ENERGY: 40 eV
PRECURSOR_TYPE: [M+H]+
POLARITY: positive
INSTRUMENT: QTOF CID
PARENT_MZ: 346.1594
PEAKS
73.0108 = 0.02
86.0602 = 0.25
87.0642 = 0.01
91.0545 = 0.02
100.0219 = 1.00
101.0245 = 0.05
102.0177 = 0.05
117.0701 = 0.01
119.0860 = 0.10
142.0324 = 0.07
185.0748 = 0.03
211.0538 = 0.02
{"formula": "C18H23N3O2S", "fragments": "119.0860 C9H11+, 100.0219 C4H6NS+, 86.0602 C4H8NO+", "smiles": "CCc1ccccc1CNC(=O)N1CCOCC1c1nc(C)cs1"}
